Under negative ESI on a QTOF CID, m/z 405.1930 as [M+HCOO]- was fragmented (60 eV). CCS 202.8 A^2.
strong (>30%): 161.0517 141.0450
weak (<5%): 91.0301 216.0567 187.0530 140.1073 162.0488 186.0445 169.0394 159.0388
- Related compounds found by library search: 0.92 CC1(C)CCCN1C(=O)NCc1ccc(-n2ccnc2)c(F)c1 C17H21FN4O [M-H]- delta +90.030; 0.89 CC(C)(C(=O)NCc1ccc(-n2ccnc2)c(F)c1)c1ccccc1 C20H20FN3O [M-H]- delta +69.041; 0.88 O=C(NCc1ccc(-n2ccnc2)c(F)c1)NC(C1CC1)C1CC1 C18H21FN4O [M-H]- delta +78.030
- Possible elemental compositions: C22H32S2 (+0.7 ppm), C19H25FN4O2 (-3.8 ppm), C15H29N4O4P (+6.0 ppm), C18H32O5S (-6.2 ppm), C14H28F4N4S (-6.3 ppm); 49 CHNOPSFCl formulas within 10 ppm
- Anyone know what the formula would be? C19H25FN4O2
- Inferred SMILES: CCCC1(CO)CCN(C(=O)NCc2ccc(-n3ccnc3)c(F)c2)C1
